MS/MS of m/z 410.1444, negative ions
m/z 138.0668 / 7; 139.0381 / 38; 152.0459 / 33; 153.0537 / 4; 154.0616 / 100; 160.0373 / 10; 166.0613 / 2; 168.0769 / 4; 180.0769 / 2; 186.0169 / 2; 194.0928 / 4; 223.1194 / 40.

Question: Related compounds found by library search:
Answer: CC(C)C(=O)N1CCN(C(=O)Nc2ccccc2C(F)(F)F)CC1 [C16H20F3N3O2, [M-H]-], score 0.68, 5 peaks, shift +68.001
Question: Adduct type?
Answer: [M-H]-
Question: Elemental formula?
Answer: C18H20F3N5O3
Question: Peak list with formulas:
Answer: 223.1194 C10H15N4O2-; 160.0373 C7H5F3N-; 154.0616 C6H8N3O2-; 152.0459 C6H6N3O2-; 138.0668 C6H8N3O-
Question: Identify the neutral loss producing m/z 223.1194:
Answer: C8H4F3NO
Question: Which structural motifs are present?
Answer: methoxy; urea; benzene ring; piperazine; pyrimidine; trifluoromethyl
Question: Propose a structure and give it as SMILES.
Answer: N(C(=O)N1CCN(c2cc(OC)nc(OC)n2)CC1)c1cccc(C(F)(F)F)c1
Question: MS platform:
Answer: Orbitrap ID-X
Question: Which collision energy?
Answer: NCE 60%
